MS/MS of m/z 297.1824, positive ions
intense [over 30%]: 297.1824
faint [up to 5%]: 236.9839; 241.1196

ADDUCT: [M+H]+
NEUTRAL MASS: 296.1749
FORMULA: C16H20N6
SMILES: c12ncnc(Nc3cnn(CC(C)C)c3C3CC3)c1cc[nH]2
INSTRUMENT: Orbitrap ID-X
COLLISION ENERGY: 20% (normalized)
